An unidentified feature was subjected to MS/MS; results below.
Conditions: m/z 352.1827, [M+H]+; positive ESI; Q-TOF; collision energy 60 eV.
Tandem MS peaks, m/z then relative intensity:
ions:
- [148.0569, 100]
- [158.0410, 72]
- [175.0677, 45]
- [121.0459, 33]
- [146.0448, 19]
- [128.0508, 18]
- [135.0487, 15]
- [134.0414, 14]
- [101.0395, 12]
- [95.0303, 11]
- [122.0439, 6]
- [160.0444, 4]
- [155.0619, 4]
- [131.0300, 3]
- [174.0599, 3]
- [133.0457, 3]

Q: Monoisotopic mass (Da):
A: 351.1747
Q: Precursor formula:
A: C21H23FN3O+
Q: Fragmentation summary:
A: 175.0677 C10H8FN2+; 174.0599 C10H7FN2+; 160.0444 C9H5FN2+; 158.0410 C10H5FN+; 95.0303 C6H4F+
Q: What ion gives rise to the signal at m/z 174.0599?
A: C10H7FN2+
Q: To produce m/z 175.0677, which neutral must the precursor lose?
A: C11H15NO
Q: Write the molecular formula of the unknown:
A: C21H22FN3O
Q: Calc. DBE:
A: 12
Q: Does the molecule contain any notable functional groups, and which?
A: secondary amine; benzene ring; pyrazole; aryl fluoride
Q: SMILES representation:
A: Fc1ccc(-c2n[nH]cc2CNCC2CCOC2c2ccccc2)cc1
